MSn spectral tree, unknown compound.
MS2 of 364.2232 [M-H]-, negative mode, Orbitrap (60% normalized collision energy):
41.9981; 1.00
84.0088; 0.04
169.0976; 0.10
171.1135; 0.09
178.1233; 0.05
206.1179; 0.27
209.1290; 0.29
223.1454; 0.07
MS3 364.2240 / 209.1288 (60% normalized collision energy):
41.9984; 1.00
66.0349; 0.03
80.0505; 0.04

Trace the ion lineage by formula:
C19H30N3O4-, minus C8H13NO2 gives C11H17N2O2-
{"formula": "C19H31N3O4", "smiles": "CC1CC(C)(C)CC2(C1)NC(=O)N(CC(=O)NC(C)(CO)C1CC1)C2=O"}
